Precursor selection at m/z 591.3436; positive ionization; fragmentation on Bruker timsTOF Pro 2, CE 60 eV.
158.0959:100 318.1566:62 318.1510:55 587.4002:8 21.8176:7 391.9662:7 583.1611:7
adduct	[2M+H]+
formula	C18H21N3O
precursor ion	C36H43N6O2+
fragments	158.0959 C11H12N+
smiles	Cc1ccc(C2CC2)c(C(=O)NC2CCCc3cn[nH]c32)c1
